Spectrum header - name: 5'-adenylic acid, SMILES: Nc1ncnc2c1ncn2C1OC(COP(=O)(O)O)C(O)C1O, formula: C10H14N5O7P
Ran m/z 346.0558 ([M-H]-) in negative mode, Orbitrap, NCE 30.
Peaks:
High:
78.9586,96.9692
Mid:
134.0468,150.9796,346.0541
Low:
138.9800,192.9897,211.0005
